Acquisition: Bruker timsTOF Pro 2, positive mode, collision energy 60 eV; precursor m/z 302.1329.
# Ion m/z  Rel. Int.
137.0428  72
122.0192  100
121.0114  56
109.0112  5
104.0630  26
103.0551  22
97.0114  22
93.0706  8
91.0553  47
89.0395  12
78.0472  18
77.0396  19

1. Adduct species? [M+H]+
2. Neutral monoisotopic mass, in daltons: 301.1249
3. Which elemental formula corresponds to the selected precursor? C16H20N3OS+
4. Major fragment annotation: 137.0428 C8H9S+, 122.0192 C7H6S+, 121.0114 C7H5S+, 103.0551 C8H7+, 93.0706 C7H9+, 91.0553 C7H7+, 89.0395 C7H5+, 77.0396 C6H5+
5. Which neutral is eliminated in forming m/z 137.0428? C8H11N3O
6. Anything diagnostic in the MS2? 77.0396 = phenyl
7. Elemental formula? C16H19N3OS
8. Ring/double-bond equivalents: 9
9. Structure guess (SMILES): CSc1ccc(C)c(C(=O)Nc2[nH]nc(C3CC3)c2C)c1
